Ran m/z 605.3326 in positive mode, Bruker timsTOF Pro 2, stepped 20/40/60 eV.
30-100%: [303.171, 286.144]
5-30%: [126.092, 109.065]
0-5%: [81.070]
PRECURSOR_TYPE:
[2M+H]+
Monoisotopic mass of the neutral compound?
302.1630
So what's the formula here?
C17H22N2O3
Exercise: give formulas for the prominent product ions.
303.171 C17H23N2O3+, 286.144 C17H20NO3+, 126.092 C7H12NO+, 109.065 C7H9O+, 81.070 C6H9+
Structure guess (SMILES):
NC(=O)C1CCCCC1NC(=O)C1CCOc2ccccc21
